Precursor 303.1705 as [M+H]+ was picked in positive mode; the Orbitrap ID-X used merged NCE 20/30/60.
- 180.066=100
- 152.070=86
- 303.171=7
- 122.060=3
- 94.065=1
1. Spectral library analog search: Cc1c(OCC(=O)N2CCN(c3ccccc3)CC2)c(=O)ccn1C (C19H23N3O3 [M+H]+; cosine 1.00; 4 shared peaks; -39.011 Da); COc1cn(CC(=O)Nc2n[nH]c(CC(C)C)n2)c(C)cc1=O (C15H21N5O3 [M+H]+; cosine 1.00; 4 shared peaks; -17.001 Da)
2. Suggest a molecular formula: C17H22N2O3
3. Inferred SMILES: COc1cn(CC(=O)NCC2CC3C=CC2C3)c(C)cc1=O
